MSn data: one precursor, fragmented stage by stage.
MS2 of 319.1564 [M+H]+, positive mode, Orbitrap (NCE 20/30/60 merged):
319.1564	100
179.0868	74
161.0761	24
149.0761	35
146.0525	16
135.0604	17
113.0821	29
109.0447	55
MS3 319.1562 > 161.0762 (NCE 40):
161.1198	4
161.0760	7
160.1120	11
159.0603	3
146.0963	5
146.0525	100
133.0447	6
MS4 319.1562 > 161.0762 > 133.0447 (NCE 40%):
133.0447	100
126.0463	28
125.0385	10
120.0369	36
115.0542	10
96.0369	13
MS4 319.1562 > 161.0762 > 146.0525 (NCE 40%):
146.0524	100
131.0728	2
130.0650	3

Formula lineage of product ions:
C16H20FN4O2+ -(C5H10N4O2)-> C11H10F+ -(C2H4)-> C9H6F+
C16H20FN4O2+ -(C5H10N4O2)-> C11H10F+ -(CH3)-> C10H7F+
FORMULA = C16H19FN4O2
SMILES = CCn1cnnc1NC(=O)C1(c2cccc(F)c2)CCOCC1
